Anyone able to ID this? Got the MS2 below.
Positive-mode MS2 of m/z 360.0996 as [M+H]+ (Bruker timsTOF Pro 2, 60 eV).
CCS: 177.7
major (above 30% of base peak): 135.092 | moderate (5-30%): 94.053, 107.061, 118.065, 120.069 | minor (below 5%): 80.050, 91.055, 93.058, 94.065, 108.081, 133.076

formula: C15H16F3N3O2S
smiles: CN(Cc1cn2c(n1)CCCC2)S(=O)(=O)c1ccc(F)c(F)c1F
name: 2,3,4-trifluoro-N-({5H,6H,7H,8H-imidazo[1,2-a]pyridin-2-yl}methyl)-N-methylbenzene-1-sulfonamide
